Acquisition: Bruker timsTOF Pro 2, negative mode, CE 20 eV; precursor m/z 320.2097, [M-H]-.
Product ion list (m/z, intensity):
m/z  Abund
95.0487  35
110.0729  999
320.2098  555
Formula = C16H27N5O2
Groups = tertiary amine; urea; piperidine; pyrazole
Smiles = C1(CN2CCC(NC(=O)Nc3cc(C)nn3C)CC2)CCOC1
